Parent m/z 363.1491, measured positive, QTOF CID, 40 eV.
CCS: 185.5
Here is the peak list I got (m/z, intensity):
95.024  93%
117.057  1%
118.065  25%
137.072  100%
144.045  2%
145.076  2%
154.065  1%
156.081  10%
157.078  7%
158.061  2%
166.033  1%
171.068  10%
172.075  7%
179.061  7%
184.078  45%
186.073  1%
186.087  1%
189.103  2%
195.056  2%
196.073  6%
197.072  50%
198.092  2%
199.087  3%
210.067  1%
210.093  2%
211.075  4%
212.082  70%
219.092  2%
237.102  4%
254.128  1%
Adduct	[M+H]+
Formula	C17H22N4O3S
Smiles	CCNS(=O)(=O)c1ccc2c(c1)N(C(=O)c1cnn(C(C)C)c1)CC2
Name	N-ethyl-1-[1-(propan-2-yl)-1H-pyrazole-4-carbonyl]-2,3-dihydro-1H-indole-6-sulfonamide
